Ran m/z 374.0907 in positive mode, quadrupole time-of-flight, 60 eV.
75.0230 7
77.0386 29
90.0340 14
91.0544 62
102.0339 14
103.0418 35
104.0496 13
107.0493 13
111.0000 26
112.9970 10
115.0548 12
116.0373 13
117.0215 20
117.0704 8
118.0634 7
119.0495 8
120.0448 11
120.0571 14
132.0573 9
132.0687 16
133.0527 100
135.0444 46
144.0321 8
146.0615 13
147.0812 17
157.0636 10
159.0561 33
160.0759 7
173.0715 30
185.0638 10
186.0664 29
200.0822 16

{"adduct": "[M+H]+", "candidate_formulas": "C13H19ClF3N3O2S (-1.2 ppm), C18H16ClN3O4 (+1.3 ppm), C14H9F2N9O2 (-3.5 ppm), C13H18F3NO6S (+7.3 ppm); 137 CHNOPSFCl formulas within 10 ppm", "formula": "C18H16ClN3O4", "fragments": "159.0561 C9H7N2O+, 135.0444 C8H7O2+, 91.0544 C7H7+", "diagnostic_ions": "77.0386 = phenyl", "smiles": "c1ccc(Cl)c(OC(C)C(=O)Nc2nonc2-c2ccc(OC)cc2)c1"}
